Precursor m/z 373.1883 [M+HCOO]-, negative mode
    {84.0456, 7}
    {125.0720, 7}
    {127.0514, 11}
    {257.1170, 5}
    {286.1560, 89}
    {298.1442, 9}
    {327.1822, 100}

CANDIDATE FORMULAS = C18H24N4O2 (+0.5 ppm), C13H27F3N4S (-2.3 ppm), C15H28N4O2S (-9.8 ppm); 30 CHNOPSFCl formulas within 10 ppm
FORMULA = C18H24N4O2
FRAGMENTS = 327.1822 C18H23N4O2-, 286.1560 C16H20N3O2-, 127.0514 C5H7N2O2-
NEUTRAL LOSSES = CH2O2 (formic acid from the adduct) to 327.1822
SMILES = CCc1onc(C)c1NC(=O)NC1CCN(C)C1c1ccccc1
INSTRUMENT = Bruker timsTOF Pro 2
COLLISION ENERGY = stepped 20/40/60 eV
CCS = 193.3
